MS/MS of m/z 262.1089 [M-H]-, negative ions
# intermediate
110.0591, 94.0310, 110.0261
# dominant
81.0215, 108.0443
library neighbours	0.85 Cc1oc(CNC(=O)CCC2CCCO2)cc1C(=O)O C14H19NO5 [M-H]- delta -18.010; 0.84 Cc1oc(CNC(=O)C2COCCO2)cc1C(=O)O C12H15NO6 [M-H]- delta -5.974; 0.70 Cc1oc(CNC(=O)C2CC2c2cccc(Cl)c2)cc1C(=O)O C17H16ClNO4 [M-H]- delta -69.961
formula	C14H17NO4
precursor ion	C14H16NO4-
fragments	110.0261 C5H4NO2-; 108.0443 C6H6NO-; 94.0310 C5H4NO-
smiles	Cc1oc(CNC(=O)C2CC=CCC2)cc1C(=O)O
instrument	Bruker timsTOF Pro 2
collision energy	60 eV
ccs	173.9
